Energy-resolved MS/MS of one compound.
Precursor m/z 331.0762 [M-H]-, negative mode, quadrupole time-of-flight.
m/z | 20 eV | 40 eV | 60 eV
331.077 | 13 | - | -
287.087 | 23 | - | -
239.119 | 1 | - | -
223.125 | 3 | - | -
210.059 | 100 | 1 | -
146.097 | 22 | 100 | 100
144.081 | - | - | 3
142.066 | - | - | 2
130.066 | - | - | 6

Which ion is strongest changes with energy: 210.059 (C10H12NO2S-) at the low end, 146.097 (C10H12N-) at the high end.
Which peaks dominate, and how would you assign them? 287.087 C15H15N2O2S-; 210.059 C10H12NO2S-; 146.097 C10H12N-. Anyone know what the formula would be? C16H16N2O4S. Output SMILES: CC1(C)CN(S(=O)(=O)c2cc(C(=O)O)ccn2)c2ccccc21.
